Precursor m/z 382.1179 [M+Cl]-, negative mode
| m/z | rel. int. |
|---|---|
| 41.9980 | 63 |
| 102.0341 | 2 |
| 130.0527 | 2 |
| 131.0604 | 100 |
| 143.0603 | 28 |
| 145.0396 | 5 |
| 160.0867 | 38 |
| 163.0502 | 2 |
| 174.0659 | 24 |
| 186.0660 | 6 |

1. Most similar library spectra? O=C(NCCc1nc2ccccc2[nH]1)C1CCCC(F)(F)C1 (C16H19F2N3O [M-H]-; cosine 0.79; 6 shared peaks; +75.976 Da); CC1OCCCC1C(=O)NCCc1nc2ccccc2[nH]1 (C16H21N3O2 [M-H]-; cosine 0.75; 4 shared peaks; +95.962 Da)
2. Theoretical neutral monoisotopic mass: 347.1495
3. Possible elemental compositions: C16H27FNO2PS (+0.2 ppm), C10H18F5N7O (-2.3 ppm), C18H17N7O (-2.8 ppm), C10H24ClF2N7S (+4.2 ppm); 30 CHNOPSFCl formulas within 5 ppm
4. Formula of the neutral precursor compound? C18H17N7O
5. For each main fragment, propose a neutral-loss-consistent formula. 160.0867 C9H10N3-; 143.0603 C9H7N2-; 131.0604 C8H7N2-; 41.9980 CNO-
6. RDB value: 14
7. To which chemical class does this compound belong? Benzenoids > Benzene and substituted derivatives > Phenylacetamides
8. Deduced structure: O=C(NCCc1nc2ccccc2[nH]1)C(c1ccccc1)n1cnnn1
9. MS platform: Orbitrap ID-X
10. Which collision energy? NCE 60
